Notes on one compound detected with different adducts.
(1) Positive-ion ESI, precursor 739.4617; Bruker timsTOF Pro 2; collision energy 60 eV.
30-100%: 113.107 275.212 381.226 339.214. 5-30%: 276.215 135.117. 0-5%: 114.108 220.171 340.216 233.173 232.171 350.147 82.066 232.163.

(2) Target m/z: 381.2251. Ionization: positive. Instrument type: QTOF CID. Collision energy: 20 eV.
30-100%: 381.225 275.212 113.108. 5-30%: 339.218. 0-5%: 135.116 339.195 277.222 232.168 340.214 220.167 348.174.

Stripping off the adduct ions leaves 358.2362 from 739.4617 as [2M+Na]+; 358.2359 from 381.2251 as [M+Na]+.
Formula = C20H30N4O2
Fragments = from the [M+Na]+ precursor, 339.218 C20H27N4O+, 275.212 C17H27N2O+, 135.116 C10H15+, 113.108 C6H13N2+
Smiles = Cc1nc(CN2CCCN(C(=O)C3C4CC5CC(C4)CC3C5)CC2)no1
